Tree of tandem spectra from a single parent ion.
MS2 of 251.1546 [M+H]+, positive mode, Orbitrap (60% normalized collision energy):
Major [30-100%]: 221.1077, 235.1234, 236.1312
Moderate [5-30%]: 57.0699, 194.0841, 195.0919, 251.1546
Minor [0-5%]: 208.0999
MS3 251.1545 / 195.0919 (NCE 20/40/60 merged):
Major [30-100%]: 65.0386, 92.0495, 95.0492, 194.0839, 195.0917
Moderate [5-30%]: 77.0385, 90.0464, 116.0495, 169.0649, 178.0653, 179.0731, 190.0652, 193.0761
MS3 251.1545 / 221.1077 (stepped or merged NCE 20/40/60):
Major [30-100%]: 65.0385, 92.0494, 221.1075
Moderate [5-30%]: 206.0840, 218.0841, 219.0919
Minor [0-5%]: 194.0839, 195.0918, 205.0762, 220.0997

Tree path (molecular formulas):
C17H19N2+, minus C4H8 gives C13H11N2+
C17H19N2+, minus C2H6 gives C15H13N2+
formula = C17H18N2
class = Benzimidazoles / Phenylbenzimidazoles
smiles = CC(C)(C)c1ccc(-c2nc3ccccc3[nH]2)cc1
